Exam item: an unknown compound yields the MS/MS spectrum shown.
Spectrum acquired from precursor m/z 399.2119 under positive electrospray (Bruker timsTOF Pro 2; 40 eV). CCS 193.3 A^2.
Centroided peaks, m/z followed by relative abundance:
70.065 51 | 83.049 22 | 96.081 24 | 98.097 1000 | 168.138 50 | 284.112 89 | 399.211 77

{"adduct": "[M+H]+", "formula": "C18H25F3N6O", "smiles": "Cc1c(NC2CCN(CC3CCOC3)CC2)nn2c(C(F)(F)F)nnc2c1C"}
